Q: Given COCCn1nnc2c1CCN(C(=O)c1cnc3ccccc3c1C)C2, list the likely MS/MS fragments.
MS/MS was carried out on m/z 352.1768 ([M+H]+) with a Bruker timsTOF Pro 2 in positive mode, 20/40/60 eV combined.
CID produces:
mass	109.0765	115.0545	123.0919	129.0591	138.0916	142.0654	144.0806	155.1184	170.0602	172.0759	181.1082	183.1243	249.1021	352.1772
Int.	2	49	4	2	2	42	8	7	69	16	2	15	2	100
ion	-	-	-	C9H7N+	-	C10H8N+	C10H10N+	-	C11H8NO+	C11H10NO+	C8H13N4O+	C8H15N4O+	-	C19H22N5O2+
CCS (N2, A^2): 186.2
